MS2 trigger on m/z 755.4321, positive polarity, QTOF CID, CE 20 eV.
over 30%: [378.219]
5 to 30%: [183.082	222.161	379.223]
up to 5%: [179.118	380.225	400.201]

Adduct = [2M+H]+
Neutral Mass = 377.2115
Formula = C20H28FN3O3
Precursor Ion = C40H57F2N6O6+
Fragments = 183.082 C10H12FO2+
Smiles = CCc1c(C(=O)NC(C)c2cc(OC)c(OC)cc2F)cnn1CC(C)C
